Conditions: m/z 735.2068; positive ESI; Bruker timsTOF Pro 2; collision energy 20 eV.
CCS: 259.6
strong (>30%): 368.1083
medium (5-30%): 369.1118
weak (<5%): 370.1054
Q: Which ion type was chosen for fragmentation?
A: [2M+H]+
Q: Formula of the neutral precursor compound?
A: C16H18FN3O4S
